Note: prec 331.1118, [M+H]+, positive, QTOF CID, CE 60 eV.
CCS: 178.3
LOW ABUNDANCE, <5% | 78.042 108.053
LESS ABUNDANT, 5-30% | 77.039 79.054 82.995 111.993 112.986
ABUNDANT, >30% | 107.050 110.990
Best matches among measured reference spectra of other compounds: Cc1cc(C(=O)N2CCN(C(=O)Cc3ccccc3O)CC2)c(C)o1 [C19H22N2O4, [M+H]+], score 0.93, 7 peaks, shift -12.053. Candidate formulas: C17H18N2O3S (+2.2 ppm), C16H23ClO3S (-3.4 ppm), C12H25Cl2N2O2P (+4.4 ppm); 74 CHNOPSFCl formulas within 10 ppm. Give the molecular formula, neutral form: C17H18N2O3S. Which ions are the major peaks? 110.990 C5H3OS+; 107.050 C7H7O+; 82.995 C4H3S+; 79.054 C6H7+; 77.039 C6H5+. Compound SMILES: O=C(Cc1ccccc1O)N1CCN(C(=O)c2ccsc2)CC1.
